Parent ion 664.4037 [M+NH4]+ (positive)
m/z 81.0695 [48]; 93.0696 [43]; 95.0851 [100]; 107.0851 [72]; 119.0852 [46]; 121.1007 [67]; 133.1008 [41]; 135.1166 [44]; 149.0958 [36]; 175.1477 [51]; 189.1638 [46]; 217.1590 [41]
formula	C36H54O10
class	Lipids and lipid-like molecules > Prenol lipids
groups	carboxylic acid, ketone, alcohol, glycoside
smiles	CC1(C(=O)O)CCC2(C)CCC3(C)C(=CC(=O)C4C5(C)CCC(OC6OC(C(=O)O)C(O)C(O)C6O)C(C)(C)C5CCC43C)C2C1
name	Monoglucuronylglycyrrhetinic acid
main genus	Glycyrrhiza
instrument	Orbitrap ID-X
collision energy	NCE 60%
